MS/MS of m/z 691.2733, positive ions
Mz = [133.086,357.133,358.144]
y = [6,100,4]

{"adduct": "[2M+Na]+", "formula": "C19H18N4O2", "fragments": "357.133 C19H18N4NaO2+", "rdbe": "13", "instrument": "Bruker timsTOF Pro 2", "collision_energy": "20 eV", "ccs": "256.5"}
